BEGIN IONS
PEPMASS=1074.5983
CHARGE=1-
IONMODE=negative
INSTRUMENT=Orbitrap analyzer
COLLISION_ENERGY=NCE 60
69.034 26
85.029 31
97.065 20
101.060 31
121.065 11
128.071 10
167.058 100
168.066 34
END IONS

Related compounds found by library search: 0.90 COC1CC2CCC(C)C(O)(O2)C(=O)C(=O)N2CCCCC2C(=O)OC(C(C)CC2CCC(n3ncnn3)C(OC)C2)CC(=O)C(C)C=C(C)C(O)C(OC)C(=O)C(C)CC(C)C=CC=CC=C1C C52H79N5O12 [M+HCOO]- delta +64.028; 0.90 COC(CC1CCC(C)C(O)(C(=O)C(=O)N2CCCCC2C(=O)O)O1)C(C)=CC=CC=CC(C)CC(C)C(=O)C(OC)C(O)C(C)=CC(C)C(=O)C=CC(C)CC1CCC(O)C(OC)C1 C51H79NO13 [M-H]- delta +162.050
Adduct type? [M+HCOO]-
Neutral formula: C56H87NO16
What's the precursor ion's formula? C57H88NO18-
State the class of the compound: Phenylpropanoids and polyketides / Macrolide lactams
Moieties: ester; lactone; lactam; ketone; alcohol; methoxy; piperidine
Translate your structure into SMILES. COC1CC2CCC(C)C(O)(O2)C(=O)C(=O)N2CCCCC2C(=O)OC(C(C)CC2CCC(OC(=O)C(C)(CO)CO)C(OC)C2)CC(=O)C(C)C=C(C)C(O)C(OC)C(=O)C(C)CC(C)C=CC=CC=C1C
Compound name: Temsirolimus
